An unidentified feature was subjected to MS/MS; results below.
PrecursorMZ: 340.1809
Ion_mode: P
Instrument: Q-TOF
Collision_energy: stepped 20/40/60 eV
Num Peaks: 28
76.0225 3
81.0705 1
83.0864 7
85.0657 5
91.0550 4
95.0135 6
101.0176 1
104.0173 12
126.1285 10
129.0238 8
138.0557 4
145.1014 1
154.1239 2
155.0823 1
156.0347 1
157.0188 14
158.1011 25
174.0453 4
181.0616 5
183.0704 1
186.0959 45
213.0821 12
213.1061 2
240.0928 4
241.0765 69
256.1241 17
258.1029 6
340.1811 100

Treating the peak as [M+H]+ leaves a neutral of 340.1809 - 1.0073 = 339.1736 Da.
A 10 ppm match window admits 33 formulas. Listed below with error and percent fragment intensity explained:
C12H26FN5O3S -1.2 ppm, 97%
C15H25N5O2S +2.1 ppm, 100%
C13H30N3O3PS -2.7 ppm, 93%
Best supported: C15H25N5O2S, mass error +2.1 ppm, RDBE 6.
Given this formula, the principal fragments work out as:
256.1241 C10H18N5OS+, loss of C5H8O
241.0765 C9H13N4O2S+, loss of C6H13N
186.0959 C9H16NOS+, loss of C6H10N4O
158.1011 C8H16NS+, loss of C7H10N4O2
157.0188 C4H5N4OS+, loss of C11H21NO
Substructures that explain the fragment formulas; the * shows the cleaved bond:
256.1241 *n1nnnc1SC(C)C(=O)NC1CCCCC1
241.0765 *C(=O)C(C)Sc1nnnn1C1CCOCC1
186.0959 *SC(C)C(=O)NC1CCCCC1
157.0188 *C(=O)C(C)Sc1nnnn1*
Structure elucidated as CC(Sc1nnnn1C1CCOCC1)C(=O)NC1CCCCC1; its formula is C15H25N5O2S.
